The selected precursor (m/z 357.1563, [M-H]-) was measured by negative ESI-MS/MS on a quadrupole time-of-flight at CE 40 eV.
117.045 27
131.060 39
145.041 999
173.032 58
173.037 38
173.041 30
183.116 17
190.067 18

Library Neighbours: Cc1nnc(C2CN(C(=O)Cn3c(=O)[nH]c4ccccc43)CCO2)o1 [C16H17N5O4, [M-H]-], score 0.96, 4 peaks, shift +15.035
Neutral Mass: 358.1641
Candidate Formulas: C18H22N4O4 (-1.5 ppm), C12H31N4O2PS2 (+2.7 ppm), C13H25F3N4O2S (-4.1 ppm), C13H28FN2O6P (-9.3 ppm); 67 CHNOPSFCl formulas within 10 ppm
Formula: C18H22N4O4
Smiles: CNC(=O)C12CCOCC1CN(C(=O)Cn1c(=O)[nH]c3ccccc31)C2
